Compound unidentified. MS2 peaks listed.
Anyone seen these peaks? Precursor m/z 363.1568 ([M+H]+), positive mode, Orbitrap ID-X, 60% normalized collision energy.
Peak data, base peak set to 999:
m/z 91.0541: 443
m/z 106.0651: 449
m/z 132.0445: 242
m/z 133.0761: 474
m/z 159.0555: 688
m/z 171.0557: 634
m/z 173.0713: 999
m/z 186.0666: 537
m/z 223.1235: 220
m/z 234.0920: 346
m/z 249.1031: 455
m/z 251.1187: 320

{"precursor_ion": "C19H19N6O2+", "formula": "C19H18N6O2", "rdbe": "14", "groups": "amide, urea, benzene ring", "smiles": "NC(=O)N1CCc2cc(NC(=O)c3ccccc3Cn3cncn3)ccc21"}
